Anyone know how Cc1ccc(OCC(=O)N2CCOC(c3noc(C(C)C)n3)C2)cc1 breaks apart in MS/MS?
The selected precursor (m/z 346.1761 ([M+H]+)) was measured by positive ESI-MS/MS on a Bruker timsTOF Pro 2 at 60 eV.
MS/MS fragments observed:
91.0546, 100
77.0390, 15
98.0604, 14
93.0701, 12
113.0713, 11
121.0653, 8
96.0561, 8
86.0600, 7
70.0293, 6
85.0522, 5
65.0390, 5
84.0447, 4
127.0626, 2
